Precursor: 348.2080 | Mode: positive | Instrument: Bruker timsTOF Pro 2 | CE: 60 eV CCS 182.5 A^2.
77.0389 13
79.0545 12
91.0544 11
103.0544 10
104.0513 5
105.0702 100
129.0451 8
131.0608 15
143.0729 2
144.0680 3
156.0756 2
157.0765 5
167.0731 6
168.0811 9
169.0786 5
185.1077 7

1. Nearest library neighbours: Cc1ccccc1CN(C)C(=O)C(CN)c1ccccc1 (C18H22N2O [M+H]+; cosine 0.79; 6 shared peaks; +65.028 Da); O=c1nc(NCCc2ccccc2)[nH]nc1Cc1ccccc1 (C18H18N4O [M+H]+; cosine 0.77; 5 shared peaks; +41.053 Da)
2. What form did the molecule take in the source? [M+H]+
3. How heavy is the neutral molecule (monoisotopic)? 347.1998
4. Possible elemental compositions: C10H28F2N7O2P (-0.8 ppm), C22H25N3O (+2.8 ppm), C11H25N9O4 (-6.4 ppm), C17H25F4N3 (+6.5 ppm), C13H28F3N3O4 (-7.1 ppm); 26 CHNOPSFCl formulas within 10 ppm
5. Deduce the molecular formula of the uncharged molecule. C22H25N3O
6. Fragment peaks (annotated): 131.0608 C8H7N2+, 105.0702 C8H9+, 91.0544 C7H7+, 79.0545 C6H7+, 77.0389 C6H5+
7. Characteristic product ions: 91.0544 = benzyl/tropylium, 77.0389 = phenyl
8. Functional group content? amide, aniline nitrogen, nitrile, benzene ring, piperidine
9. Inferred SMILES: CC(CC(=O)NC1CCN(c2ccccc2C#N)CC1)c1ccccc1
